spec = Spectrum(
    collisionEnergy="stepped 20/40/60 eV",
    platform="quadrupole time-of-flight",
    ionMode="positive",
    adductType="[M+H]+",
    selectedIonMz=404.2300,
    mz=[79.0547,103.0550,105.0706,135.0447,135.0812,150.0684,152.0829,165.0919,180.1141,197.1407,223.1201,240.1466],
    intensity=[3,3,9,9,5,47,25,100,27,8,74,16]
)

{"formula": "C20H29N5O4", "smiles": "COc1ccc(OC)c(C(C)NC(=O)NCCCn2nc3n(c2=O)CCCC3)c1", "name": "1-[1-(2,5-dimethoxyphenyl)ethyl]-3-(3-{3-oxo-2H,3H,5H,6H,7H,8H-[1,2,4]triazolo[4,3-a]pyridin-2-yl}propyl)urea"}
